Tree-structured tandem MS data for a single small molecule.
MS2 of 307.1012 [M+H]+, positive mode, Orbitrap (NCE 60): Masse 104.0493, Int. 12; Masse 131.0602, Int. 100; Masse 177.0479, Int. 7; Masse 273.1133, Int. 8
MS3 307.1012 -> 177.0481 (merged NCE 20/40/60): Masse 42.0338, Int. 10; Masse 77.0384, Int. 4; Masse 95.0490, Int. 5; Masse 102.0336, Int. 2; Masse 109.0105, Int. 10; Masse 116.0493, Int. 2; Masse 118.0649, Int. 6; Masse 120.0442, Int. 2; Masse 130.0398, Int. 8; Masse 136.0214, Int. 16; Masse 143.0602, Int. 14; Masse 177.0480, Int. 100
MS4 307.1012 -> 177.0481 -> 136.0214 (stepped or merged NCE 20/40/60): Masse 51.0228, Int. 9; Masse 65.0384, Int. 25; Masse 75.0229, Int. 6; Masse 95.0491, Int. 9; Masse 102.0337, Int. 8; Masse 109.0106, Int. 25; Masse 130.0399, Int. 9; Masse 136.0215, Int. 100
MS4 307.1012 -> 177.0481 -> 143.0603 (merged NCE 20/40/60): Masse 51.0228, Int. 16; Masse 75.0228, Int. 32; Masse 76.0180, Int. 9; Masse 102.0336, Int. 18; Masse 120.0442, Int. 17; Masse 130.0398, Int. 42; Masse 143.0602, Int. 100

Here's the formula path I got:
C17H15N4S+ -(C8H6N2)-> C9H9N2S+ -(C2H3N)-> C7H6NS+
C17H15N4S+ -(C8H6N2)-> C9H9N2S+ -(H2S)-> C9H7N2+
Q: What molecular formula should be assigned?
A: C17H14N4S
Q: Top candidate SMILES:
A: Cc1nc(SCc2nc3ccccc3[nH]2)c2ccccc2n1
